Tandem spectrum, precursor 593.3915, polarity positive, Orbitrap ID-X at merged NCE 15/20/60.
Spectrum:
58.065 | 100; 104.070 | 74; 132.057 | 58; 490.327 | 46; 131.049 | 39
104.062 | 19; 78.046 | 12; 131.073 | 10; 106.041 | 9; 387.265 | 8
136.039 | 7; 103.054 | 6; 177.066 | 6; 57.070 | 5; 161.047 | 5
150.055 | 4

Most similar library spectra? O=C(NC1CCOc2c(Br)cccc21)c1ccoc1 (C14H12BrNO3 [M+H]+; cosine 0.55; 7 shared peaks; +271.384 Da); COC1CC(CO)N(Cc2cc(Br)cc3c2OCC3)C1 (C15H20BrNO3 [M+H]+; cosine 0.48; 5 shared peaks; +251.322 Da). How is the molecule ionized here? [M+H]+. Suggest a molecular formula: C31H52N4O7. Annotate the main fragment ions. 490.327 C27H44N3O5+; 104.070 C4H10NO2+; 58.065 C3H8N+. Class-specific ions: 58.065 = dimethyliminium; 57.070 = butyl cation. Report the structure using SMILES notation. CCCCCCCCCCCCCC(=O)NC(COC(=O)CN(C)C)C(OC(=O)CN(C)C)c1ccc([N+](=O)[O-])cc1.
